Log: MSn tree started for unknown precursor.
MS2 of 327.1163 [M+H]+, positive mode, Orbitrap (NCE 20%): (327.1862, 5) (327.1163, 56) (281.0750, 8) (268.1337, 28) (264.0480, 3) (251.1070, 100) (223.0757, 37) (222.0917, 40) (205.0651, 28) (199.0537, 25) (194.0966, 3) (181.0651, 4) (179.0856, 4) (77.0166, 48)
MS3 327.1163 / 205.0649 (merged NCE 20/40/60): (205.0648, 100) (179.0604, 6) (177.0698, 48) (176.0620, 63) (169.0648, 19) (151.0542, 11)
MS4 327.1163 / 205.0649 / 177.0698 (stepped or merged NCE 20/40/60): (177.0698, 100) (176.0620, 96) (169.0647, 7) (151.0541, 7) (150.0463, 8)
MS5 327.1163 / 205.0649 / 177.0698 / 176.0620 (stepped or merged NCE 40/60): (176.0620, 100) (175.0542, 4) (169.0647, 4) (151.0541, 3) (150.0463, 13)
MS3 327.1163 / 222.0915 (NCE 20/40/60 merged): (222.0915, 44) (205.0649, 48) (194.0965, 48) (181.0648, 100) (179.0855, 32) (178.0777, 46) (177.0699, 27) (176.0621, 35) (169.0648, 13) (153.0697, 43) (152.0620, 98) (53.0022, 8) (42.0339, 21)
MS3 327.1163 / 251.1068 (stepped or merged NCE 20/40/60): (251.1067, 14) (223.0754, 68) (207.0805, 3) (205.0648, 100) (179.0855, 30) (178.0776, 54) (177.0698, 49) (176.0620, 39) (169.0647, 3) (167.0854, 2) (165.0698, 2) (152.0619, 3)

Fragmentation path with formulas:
C18H19N2O2S+, minus C3H10N2OS gives C15H9O+, minus CO gives C14H9+, minus H gives C14H8+
C18H19N2O2S+, minus C3H7NOS gives C15H12NO+
C18H19N2O2S+, minus CH4N2S gives C17H15O2+
Neutral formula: C18H18N2O2S. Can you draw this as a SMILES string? CCOC(=O)C1=C(C)NC(=S)NC1c1ccc2ccccc2c1.
